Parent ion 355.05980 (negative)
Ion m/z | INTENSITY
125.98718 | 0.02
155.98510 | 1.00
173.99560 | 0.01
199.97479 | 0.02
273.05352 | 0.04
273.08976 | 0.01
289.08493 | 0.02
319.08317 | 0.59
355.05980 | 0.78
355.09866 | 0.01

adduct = [M-H]-
neutral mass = 356.0676
formula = C17H13ClN4O3
fragments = 319.08317 C17H11N4O3-, 155.98510 C6H3ClNO2-
rdbe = 13
smiles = Cc1cc(NC(=O)c2cc([N+](=O)[O-])ccc2Cl)n(-c2ccccc2)n1
instrument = Orbitrap ID-X
collision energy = NCE 20/30/60 merged
